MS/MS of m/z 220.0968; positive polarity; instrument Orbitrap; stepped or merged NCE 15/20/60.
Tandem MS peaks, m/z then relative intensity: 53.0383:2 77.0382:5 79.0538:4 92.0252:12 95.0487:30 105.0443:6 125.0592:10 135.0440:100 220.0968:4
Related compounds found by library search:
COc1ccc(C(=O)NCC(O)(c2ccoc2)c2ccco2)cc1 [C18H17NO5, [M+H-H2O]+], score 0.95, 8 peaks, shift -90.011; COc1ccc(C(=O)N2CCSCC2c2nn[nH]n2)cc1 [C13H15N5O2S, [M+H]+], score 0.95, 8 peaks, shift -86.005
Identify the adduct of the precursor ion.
[M+H]+
Mass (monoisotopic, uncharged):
219.0895
Formula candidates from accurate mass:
C12H13NO3 (-0.1 ppm), C7H14ClN5O (+3.8 ppm), C6H14N5O2P (+4.6 ppm); 4 CHNOPSFCl formulas within 5 ppm
Chemical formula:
C12H13NO3
Total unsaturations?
7
Which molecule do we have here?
aniracetam
Output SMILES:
COc1ccc(C(=O)N2CCCC2=O)cc1
